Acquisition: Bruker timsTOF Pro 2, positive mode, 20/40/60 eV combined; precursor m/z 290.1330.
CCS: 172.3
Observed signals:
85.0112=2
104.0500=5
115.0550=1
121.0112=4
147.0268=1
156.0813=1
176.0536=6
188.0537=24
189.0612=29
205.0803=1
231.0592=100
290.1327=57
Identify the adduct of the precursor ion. [M+H]+
What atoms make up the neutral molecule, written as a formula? C15H19N3OS
Which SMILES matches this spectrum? Cc1nc(-c2ccccc2)sc1CNC(=O)NC(C)C
